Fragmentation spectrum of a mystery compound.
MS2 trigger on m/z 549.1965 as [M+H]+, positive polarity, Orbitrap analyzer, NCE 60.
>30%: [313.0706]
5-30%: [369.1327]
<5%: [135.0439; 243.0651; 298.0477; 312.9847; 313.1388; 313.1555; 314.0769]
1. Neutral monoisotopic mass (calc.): 548.1894
2. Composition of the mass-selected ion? C27H33O12+
3. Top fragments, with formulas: 369.1327 C21H21O6+, 313.0706 C17H13O6+
4. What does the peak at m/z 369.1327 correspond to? C21H21O6+
5. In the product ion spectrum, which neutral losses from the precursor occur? C6H12O6 (a hexose) to 369.1327
6. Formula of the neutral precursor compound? C27H32O12
7. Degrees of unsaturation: 12
8. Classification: Phenylpropanoids and polyketides > Flavonoids
9. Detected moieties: phenol; alcohol; methoxy; glycoside; benzene ring
10. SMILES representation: COc1ccc(-c2oc3c(CCC(C)(C)O)c(OC4OC(CO)C(O)C(O)C4O)cc(O)c3c(=O)c2O)cc1
11. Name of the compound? Maohuoside A
